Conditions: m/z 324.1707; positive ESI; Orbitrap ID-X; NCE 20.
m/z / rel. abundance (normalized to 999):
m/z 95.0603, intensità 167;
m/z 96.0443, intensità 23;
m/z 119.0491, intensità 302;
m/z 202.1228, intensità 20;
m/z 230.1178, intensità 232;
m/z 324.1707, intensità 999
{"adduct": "[M+H]+", "formula": "C19H21N3O2", "groups": "amide, benzene ring, pyridine, piperidine", "smiles": "C1C(C(=O)Nc2ccncc2)CCCN1C(=O)c1ccc(C)cc1"}
